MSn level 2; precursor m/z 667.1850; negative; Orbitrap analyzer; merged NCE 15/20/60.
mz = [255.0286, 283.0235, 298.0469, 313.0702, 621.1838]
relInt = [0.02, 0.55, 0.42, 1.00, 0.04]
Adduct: [M+HCOO]-
Formula: C29H34O15
Fragments: 313.0702 C17H13O6-; 298.0469 C16H10O6-
Np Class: Shikimates and Phenylpropanoids / Flavonoids / Flavones
Name: Pectolinarin
Smiles: OC1C(Oc2cc3oc(-c4ccc(OC)cc4)cc(=O)c3c(O)c2OC)OC(COC2OC(C)C(O)C(O)C2O)C(O)C1O
Main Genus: Cirsium
